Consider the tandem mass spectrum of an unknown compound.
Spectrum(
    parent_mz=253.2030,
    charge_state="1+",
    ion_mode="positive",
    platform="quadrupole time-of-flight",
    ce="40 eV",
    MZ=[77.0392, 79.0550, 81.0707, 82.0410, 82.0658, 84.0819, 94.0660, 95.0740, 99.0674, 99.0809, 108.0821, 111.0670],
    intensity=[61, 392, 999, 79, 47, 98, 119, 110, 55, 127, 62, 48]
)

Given [M+H]+, one obtains M = 253.2030 - 1.0073 = 252.1957 Da.
The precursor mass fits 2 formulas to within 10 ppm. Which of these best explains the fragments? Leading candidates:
C10H25FN4O2 -1.7 ppm, 5%
C13H24N4O +2.8 ppm, 100%
We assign C13H24N4O, which fits the MS/MS peaks best (+2.8 ppm; RDBE = 4).
Major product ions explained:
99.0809 C6H11O+, loss of C7H14N4
95.0740 C6H9N+, loss of C7H16N3O
94.0660 C6H8N+, loss of C7H17N3O
81.0707 C6H9+, loss of C7H16N4O
79.0550 C6H7+, loss of C7H18N4O
Here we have N-[(1-tert-butyl-1H-1,2,3-triazol-4-yl)methyl]oxepan-4-amine, C13H24N4O, whose SMILES is CC(C)(C)n1cc(CNC2CCCOCC2)nn1.
